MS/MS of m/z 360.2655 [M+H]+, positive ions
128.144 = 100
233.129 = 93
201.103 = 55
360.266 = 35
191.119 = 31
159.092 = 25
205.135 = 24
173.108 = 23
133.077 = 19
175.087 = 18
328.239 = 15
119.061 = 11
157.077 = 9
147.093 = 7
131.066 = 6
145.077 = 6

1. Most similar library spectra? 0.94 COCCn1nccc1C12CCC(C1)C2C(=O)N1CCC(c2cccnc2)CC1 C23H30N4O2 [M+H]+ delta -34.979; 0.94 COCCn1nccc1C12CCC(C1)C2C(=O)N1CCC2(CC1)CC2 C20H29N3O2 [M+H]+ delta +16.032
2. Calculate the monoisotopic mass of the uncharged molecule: 359.2573
3. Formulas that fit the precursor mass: C18H34FN3O3 (-0.5 ppm), C14H33N9S (+0.7 ppm), C19H38NO3P (-2.0 ppm), C21H33N3O2 (+2.6 ppm), C11H31F2N9O2 (+3.7 ppm); 14 CHNOPSFCl formulas within 10 ppm
4. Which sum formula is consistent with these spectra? C21H33N3O2
5. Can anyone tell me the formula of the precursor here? C21H34N3O2+
6. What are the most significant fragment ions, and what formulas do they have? 233.129 C13H17N2O2+; 201.103 C12H13N2O+; 128.144 C8H18N+
7. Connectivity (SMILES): CCC1(CC)CCN(C(=O)C2C3CCC2(c2ccnn2CCOC)C3)C1
8. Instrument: Bruker timsTOF Pro 2
9. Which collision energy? 40 eV
10. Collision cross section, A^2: 193.0
